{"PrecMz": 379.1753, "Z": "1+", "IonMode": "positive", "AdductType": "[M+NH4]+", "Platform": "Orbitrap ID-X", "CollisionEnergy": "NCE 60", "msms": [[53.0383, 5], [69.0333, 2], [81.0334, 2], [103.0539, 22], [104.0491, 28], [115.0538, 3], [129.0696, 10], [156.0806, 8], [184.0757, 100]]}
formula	C21H19N3O3
fragments	184.0757 C12H10NO+; 156.0806 C11H10N+; 104.0491 C7H6N+
groups	amide; benzene ring
smiles	CNC(=O)c1cccc(NC(=O)c2nc(-c3ccccc3)oc2C2CC2)c1
